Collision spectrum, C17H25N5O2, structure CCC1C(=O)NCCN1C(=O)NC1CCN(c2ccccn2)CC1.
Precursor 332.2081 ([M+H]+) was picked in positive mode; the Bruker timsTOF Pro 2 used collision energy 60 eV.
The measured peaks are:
MZ: 78.035, 105.046, 107.061, 132.068, 133.077, 159.093, 161.108, 204.112
Intensity: 0.23, 0.05, 1.00, 0.06, 0.58, 0.10, 0.18, 0.07
label: C5H4N+, C6H5N2+, C6H7N2+, C8H8N2+, C8H9N2+, C10H11N2+, C10H13N2+, C11H14N3O+
Collision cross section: 169.7
